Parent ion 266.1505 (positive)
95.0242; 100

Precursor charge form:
[M+H]+
Molecular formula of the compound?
C13H19N3O3
What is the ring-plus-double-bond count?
6
Structural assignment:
CC(CC(=O)O)NC(=O)c1ccnn1CC1CCC1
Instrument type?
Bruker timsTOF Pro 2
Which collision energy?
60 eV
Collision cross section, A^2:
164.2
